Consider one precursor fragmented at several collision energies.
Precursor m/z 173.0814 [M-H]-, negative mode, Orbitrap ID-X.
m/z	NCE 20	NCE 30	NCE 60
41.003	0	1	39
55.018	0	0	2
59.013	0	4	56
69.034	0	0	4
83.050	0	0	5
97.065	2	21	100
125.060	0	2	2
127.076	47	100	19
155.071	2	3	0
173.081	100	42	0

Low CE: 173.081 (C8H13O4-) most intense. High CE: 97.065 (C6H9O-) most intense.
- Main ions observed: 127.076 C7H11O2-, 97.065 C6H9O-, 59.013 C2H3O2-, 41.003 C2HO-
- Suggest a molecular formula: C8H14O4
- SMILES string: CC(O)(C(=O)O)C1CCOCC1
